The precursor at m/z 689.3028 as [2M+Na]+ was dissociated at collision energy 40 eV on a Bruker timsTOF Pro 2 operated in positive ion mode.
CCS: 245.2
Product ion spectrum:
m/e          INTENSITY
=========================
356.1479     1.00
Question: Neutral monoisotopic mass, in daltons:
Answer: 333.1576
Question: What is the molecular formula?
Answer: C18H23NO5
